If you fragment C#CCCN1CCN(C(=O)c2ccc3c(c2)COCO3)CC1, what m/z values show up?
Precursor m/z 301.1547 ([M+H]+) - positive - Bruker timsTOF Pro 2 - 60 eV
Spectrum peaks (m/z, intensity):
77.039 88 C6H5+
105.034 26 C7H5O+
133.029 100 C8H5O2+
Collision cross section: 176.3
